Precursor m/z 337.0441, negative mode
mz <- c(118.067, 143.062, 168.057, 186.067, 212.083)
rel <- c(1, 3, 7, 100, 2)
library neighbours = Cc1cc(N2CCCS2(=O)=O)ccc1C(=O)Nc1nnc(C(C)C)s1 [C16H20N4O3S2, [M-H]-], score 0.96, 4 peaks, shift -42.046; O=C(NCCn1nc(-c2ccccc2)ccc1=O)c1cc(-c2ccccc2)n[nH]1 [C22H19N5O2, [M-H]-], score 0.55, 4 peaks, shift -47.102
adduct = [M-H]-
candidate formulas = C13H14N4O3S2 (+1.9 ppm), C9H10F3N6O3P (+2.9 ppm), C8H14F3N2O7P (+6.8 ppm), C10H15F4O6P (-8.5 ppm); 127 CHNOPSFCl formulas within 10 ppm
formula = C13H14N4O3S2
precursor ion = C13H13N4O3S2-
fragments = 143.062 C9H7N2-
smiles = Cc1cc(N2CCCS2(=O)=O)ccc1C(=O)Nc1nncs1
name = 4-(1,1-dioxo-1lambda6,2-thiazolidin-2-yl)-2-methyl-N-(1,3,4-thiadiazol-2-yl)benzamide
instrument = Bruker timsTOF Pro 2
collision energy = 60 eV
ccs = 182.9
